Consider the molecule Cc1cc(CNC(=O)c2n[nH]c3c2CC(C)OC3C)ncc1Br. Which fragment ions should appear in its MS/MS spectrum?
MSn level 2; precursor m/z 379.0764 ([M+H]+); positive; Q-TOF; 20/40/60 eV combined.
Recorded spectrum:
30-100%: 135.0561 179.0824 183.9762 379.0771. 5-30%: 201.0029 361.0670. 0-5%: 77.0399 104.0502 105.0580 156.9653.
